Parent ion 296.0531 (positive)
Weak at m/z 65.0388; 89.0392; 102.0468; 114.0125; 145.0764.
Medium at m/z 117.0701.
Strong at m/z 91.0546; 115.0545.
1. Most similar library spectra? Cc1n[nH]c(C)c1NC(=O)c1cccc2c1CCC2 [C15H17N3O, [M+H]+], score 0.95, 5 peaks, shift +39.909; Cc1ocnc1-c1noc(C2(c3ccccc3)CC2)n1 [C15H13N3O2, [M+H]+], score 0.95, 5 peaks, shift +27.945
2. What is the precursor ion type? [M+H]+
3. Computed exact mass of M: 295.0449
4. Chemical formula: C12H13N3O2S2
5. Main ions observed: 117.0701 C9H9+; 115.0545 C9H7+; 91.0546 C7H7+
6. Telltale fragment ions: 91.0546 = benzyl/tropylium
7. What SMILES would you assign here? CN(c1nncs1)S(=O)(=O)c1ccc2c(c1)CCC2
8. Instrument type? Bruker timsTOF Pro 2
9. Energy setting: 60 eV
10. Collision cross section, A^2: 163.0
